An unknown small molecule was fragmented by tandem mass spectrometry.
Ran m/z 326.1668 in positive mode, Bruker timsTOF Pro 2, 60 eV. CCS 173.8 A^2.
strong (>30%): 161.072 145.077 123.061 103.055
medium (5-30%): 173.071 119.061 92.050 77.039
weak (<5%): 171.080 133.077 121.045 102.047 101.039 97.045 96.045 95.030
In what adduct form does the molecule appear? [M+H]+
Deduce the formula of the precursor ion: C19H21FN3O+
Assigned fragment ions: 173.071 C10H9N2O+; 161.072 C9H9N2O+; 123.061 C8H8F+; 119.061 C7H7N2+; 103.055 C8H7+
What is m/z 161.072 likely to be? C9H9N2O+
From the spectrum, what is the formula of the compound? C19H20FN3O
Which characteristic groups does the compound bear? tertiary amine; benzene ring; pyridine; pyrimidine; aryl fluoride
Putative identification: 2-({[1-(4-fluorophenyl)ethyl](methyl)amino}methyl)-9-methyl-4H-pyrido[1,2-a]pyrimidin-4-one
Enter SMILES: Cc1cccn2c(=O)cc(CN(C)C(C)c3ccc(F)cc3)nc12
